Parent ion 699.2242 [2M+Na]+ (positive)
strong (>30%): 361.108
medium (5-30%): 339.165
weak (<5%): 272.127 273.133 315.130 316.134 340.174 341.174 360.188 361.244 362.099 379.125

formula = C18H15FN4O2
fragments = 361.108 C18H15FN4NaO2+
rdbe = 13
instrument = Bruker timsTOF Pro 2
collision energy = stepped 20/40/60 eV
ccs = 267.4
